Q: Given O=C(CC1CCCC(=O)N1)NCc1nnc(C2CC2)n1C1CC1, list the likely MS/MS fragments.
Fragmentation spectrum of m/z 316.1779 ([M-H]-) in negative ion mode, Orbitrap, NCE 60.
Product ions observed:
- major (30-100%): 58.029 [C2H4NO-], 137.083 [C6H9N4-], 179.093 [C8H11N4O-]
- moderate (5-30%): 41.998 [CNO-], 81.045 [C4H5N2-], 96.045 [C5H6NO-], 98.061 [C5H8NO-], 108.056 [C5H6N3-], 138.067
- minor (0-5%): 162.067 [C8H8N3O-]
